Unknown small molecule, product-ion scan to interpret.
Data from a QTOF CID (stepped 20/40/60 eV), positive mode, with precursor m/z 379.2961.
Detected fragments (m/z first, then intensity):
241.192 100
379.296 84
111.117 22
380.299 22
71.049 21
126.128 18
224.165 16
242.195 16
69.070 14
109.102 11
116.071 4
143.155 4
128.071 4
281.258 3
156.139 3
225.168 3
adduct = [M+H]+
formula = C22H38N2O3
smiles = CCC1CCC(C(=O)NCC2CCC(CNC(=O)C3CCCO3)CC2)CC1
name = N-{[(1r,4r)-4-({[(1s,4r)-4-ethylcyclohexyl]formamido}methyl)cyclohexyl]methyl}oxolane-2-carboxamide
